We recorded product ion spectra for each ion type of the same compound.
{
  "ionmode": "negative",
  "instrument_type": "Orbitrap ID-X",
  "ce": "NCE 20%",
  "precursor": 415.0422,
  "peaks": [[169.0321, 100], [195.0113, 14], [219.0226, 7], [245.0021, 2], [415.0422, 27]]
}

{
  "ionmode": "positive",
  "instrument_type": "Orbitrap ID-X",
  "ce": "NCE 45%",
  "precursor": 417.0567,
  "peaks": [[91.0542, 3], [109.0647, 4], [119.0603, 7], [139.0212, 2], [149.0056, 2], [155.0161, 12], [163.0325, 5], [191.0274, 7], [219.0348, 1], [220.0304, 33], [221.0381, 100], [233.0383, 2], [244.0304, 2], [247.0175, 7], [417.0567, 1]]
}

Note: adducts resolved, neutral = 416.0495 from 415.0422 as [M-H]-, 416.0494 from 417.0567 as [M+H]+.
Formula	C19H16N2O5S2
Fragments	from the [M-H]- precursor, 219.0226 C10H7N2O2S-; 195.0113 C9H7O3S-; 169.0321 C8H9O2S-
Smiles	O1COc2ccc(-c3csc(NC(=O)CS(=O)(=O)c4ccc(C)cc4)n3)cc21
